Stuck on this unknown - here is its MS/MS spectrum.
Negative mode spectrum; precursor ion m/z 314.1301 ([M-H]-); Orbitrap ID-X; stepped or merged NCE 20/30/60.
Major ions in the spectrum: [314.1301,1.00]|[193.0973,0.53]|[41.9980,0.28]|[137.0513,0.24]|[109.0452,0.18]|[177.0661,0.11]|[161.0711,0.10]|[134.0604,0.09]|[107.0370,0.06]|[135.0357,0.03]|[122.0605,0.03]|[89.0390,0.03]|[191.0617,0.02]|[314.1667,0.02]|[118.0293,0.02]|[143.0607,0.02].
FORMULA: C17H18FN3O2
SMILES: COc1ccccc1NC(C)C(=O)NN=Cc1ccc(F)cc1
NAME: N'-(4-fluorobenzylidene)-2-(2-methoxyanilino)propanohydrazide
